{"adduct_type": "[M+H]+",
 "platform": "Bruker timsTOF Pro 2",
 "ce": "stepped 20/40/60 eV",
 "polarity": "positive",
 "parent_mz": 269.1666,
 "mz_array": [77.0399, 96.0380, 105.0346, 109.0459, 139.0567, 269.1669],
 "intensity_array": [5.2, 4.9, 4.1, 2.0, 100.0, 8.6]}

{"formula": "C14H21FN2O2", "smiles": "COc1ccc(CN2CCN(CCO)CC2)cc1F"}
